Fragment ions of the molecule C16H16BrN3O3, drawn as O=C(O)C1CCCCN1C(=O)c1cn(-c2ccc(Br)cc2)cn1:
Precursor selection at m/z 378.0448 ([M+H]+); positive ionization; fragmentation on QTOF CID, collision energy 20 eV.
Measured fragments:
strong (>30%): 378.046 332.040 248.966
medium (5-30%): 84.082 266.978
weak (<5%): 360.035
CCS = 185.2
